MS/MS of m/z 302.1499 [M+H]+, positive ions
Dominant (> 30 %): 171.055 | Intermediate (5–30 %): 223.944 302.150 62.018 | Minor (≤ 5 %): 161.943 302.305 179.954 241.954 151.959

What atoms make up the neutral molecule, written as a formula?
C16H19N3O3
Top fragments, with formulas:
171.055 C10H7N2O+
What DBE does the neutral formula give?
9
In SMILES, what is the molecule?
CC1COC(CO)CN1C(=O)c1ccc(-c2cn[nH]c2)cc1
Which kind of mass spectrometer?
Orbitrap ID-X
Collision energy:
NCE 20
